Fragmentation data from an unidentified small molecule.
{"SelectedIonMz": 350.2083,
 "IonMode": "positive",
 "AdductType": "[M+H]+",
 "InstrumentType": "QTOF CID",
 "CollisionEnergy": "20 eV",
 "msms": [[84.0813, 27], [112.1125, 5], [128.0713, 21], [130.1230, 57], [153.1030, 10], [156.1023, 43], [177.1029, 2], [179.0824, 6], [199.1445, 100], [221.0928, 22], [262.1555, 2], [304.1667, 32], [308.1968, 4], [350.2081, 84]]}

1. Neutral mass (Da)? 349.2002
2. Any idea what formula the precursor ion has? C18H28N3O4+
3. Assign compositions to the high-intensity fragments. 304.1667 C16H22N3O3+, 199.1445 C10H19N2O2+, 156.1023 C8H14NO2+, 130.1230 C7H16NO+, 84.0813 C5H10N+
4. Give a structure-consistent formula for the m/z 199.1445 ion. C10H19N2O2+
5. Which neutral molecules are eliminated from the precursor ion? C2H6O (ethanol) to 304.1667
6. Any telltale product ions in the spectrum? 84.0813 = tetrahydropyridinium (piperidine type)
7. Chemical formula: C18H27N3O4
8. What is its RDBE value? 7
9. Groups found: amide, urea, benzene ring, piperidine
10. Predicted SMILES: C(COc1cccc(NC(C)=O)c1)NC(=O)N1CCC(OCC)CC1
